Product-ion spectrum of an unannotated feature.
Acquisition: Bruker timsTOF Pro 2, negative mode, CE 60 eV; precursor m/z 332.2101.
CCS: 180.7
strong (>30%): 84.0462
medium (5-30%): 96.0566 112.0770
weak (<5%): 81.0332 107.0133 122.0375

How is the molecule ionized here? [M-H]-
Q: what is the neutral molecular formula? C17H27N5O2
Propose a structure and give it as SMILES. CC(=O)N(C1CCC1)C1CCCN(C(=O)Nc2ccnn2C)CC1
